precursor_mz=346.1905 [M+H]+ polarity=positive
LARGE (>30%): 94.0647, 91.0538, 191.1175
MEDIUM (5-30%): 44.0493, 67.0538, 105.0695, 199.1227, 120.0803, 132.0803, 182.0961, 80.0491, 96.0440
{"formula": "C22H23N3O", "fragments": "199.1227 C13H15N2+; 191.1175 C11H15N2O+; 132.0803 C9H10N+; 120.0803 C8H10N+; 105.0695 C8H9+; 94.0647 C6H8N+; 91.0538 C7H7+; 44.0493 C2H6N+", "groups": "urea; benzene ring", "smiles": "Cc1ccc(NC(=O)N2CCn3cccc3C2c2ccccc2)cc1C", "instrument": "Orbitrap ID-X", "collision_energy": "60% (normalized)"}
